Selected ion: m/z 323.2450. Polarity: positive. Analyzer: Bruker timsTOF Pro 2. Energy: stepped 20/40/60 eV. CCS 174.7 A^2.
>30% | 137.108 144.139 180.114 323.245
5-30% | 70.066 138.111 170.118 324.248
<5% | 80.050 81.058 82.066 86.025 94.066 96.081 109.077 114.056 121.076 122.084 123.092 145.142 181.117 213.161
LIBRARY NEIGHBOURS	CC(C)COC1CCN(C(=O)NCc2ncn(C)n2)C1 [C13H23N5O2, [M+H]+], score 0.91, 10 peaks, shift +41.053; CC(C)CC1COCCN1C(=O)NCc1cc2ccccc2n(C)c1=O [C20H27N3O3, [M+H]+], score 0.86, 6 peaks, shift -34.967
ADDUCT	[M+H]+
NEUTRAL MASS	322.2369
FORMULA	C17H30N4O2
FRAGMENTS	180.114 C9H14N3O+; 144.139 C8H18NO+; 137.108 C8H13N2+
SMILES	Cc1nn(C)c(C)c1CCNC(=O)N1CCC(OCC(C)C)C1
